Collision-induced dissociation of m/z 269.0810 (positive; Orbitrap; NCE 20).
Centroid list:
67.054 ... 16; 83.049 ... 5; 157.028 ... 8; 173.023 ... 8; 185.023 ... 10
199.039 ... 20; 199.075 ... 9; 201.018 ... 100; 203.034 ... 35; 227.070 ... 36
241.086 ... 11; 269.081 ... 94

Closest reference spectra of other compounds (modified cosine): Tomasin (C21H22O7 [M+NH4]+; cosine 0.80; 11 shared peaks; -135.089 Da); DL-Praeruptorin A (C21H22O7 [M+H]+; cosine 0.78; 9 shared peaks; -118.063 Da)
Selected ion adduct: [M+H-H2O]+
Possible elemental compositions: C8H16ClFN4O4 (-0.4 ppm), C16H14O5 (+0.6 ppm), C10H7FN10 (+1.3 ppm), C14H16F2O2S (+1.3 ppm), C9H17ClF2N4S (+4.3 ppm); 19 CHNOPSFCl formulas within 5 ppm
Formula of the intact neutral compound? C16H14O5
Which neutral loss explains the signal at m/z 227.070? C2H2O
Predicted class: Coumarins and derivatives / Furanocoumarins
Can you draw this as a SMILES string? CC1(C)OC1COc1c2occc2cc2ccc(=O)oc12
Give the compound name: Heraclenin
